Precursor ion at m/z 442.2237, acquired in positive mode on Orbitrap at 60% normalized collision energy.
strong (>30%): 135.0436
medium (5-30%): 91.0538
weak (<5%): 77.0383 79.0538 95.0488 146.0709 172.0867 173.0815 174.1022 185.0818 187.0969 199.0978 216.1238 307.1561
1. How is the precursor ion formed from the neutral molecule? [M+H]+
2. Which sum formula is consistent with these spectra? C26H27N5O2
3. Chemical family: Piperidines
4. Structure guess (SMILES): COc1ccccc1C(=O)N1CCCC2(C1)Nc1cccnc1N=C2NCc1ccccc1
